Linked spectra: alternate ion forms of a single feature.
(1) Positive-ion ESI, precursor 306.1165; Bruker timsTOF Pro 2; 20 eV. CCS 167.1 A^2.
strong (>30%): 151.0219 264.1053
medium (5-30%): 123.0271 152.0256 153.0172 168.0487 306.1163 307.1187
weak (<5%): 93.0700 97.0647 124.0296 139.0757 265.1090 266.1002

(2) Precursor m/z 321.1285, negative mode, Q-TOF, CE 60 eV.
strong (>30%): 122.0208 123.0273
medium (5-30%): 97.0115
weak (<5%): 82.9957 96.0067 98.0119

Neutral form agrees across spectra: 322.1358 from 306.1165 as [M+H-NH3]+; 322.1358 from 321.1285 as [M-H]-.
FORMULA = C16H22N2O3S
FRAGMENTS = from the [M+H-NH3]+ precursor, 264.1053 C14H18NO2S+, 168.0487 C8H10NOS+, 151.0219 C8H7OS+, 123.0271 C7H7S+, 93.0700 C7H9+
SMILES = NC(=O)CC(NC(=O)c1sccc1C1CC1)C1CCOCC1
NAME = 3-[(3-cyclopropylthiophen-2-yl)formamido]-3-(oxan-4-yl)propanamide
